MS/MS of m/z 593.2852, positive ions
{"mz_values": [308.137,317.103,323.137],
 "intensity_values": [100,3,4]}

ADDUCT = [2M+Na]+
FORMULA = C16H19N3O2
FRAGMENTS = 308.137 C16H19N3NaO2+
RDBE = 9
INSTRUMENT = Bruker timsTOF Pro 2
COLLISION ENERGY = stepped 20/40/60 eV
CCS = 247.5
